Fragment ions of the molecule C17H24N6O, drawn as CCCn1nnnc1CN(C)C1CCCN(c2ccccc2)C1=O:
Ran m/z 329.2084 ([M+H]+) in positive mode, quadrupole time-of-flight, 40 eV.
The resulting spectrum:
**LARGE [30-100%]** 84.081 [C5H10N+], 144.081 [C10H10N+], 146.097 [C10H12N+], 189.139 [C12H17N2+]
**MEDIUM [5-30%]** 118.065 [C8H8N+], 187.124 [C12H15N2+], 217.134 [C13H17N2O+]
**SMALL [0-5%]** 82.065 [C5H8N+], 97.089 [C6H11N+], 106.065 [C7H8N+], 132.081 [C9H10N+], 158.097 [C11H12N+], 159.102, 174.092 [C11H12NO+], 174.116 [C11H14N2+]
Ion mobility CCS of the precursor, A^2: 181.4
